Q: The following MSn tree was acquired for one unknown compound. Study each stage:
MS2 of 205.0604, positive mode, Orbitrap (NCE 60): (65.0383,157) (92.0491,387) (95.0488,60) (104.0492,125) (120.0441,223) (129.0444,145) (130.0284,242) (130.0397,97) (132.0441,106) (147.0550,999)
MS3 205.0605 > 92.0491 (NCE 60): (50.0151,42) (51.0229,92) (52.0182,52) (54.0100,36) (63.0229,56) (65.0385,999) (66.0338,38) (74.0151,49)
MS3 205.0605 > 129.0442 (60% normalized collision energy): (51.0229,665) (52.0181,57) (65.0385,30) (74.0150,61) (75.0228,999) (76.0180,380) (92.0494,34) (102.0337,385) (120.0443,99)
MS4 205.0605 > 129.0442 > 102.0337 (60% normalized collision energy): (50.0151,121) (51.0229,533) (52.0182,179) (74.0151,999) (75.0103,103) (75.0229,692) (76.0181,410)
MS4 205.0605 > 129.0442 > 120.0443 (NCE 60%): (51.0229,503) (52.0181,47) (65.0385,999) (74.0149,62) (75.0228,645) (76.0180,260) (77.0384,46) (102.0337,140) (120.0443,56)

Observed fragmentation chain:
C10H9N2O3+ -(C2H4O3)-> C8H5N2+ -(CHN)-> C7H4N+
1. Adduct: [M+H]+
2. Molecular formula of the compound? C10H8N2O3
3. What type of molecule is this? Organoheterocyclic compounds > Diazanaphthalenes
4. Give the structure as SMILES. O=C(O)Cn1cnc2ccccc2c1=O
